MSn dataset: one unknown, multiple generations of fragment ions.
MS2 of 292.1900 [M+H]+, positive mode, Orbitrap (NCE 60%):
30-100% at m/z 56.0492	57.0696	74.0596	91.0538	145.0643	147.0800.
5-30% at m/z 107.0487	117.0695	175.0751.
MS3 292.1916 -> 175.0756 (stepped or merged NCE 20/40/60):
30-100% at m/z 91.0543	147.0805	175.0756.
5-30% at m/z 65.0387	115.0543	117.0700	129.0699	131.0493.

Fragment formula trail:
C17H26NO3+ -(C6H15NO)-> C11H11O2+
What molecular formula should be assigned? C17H25NO3. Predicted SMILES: N(CC(O)COc1cccc2c1CCCC2=O)C(C)(C)C. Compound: Levobunolol.
